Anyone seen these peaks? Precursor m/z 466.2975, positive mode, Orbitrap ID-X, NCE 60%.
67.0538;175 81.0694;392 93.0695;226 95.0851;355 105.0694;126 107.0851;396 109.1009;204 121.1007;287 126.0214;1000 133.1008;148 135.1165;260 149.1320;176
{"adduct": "[M+H-H2O]+", "formula": "C26H45NO5S", "fragments": "126.0214 C2H8NO3S+, 107.0851 C8H11+, 81.0694 C6H9+", "class": "Steroids and steroid derivatives", "groups": "amide, alcohol, sulfonic acid, steroid-type tetracycle", "name": "Taurolithocholic acid", "smiles": "CC(CCC(=O)NCCS(=O)(=O)O)C1CCC2C3CCC4CC(O)CCC4(C)C3CCC12C", "main_genus": "Homo"}
